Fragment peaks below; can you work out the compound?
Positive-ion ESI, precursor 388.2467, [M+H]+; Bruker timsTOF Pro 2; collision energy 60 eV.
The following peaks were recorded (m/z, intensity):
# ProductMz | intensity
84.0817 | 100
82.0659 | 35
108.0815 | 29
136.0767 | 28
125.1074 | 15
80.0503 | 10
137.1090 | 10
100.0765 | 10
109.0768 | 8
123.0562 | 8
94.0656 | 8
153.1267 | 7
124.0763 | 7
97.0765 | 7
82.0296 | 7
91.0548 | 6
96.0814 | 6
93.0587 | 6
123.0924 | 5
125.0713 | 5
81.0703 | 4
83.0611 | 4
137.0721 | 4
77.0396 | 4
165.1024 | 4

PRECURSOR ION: C19H30N7O2+
DIAGNOSTIC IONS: 84.0817 = tetrahydropyridinium (piperidine type)
FORMULA: C19H29N7O2
NAME: N-[1-(3-cyclohexyl-1,2,4-oxadiazol-5-yl)ethyl]-5-methyl-1-(piperidin-4-yl)-1H-1,2,3-triazole-4-carboxamide
SMILES: Cc1c(C(=O)NC(C)c2nc(C3CCCCC3)no2)nnn1C1CCNCC1
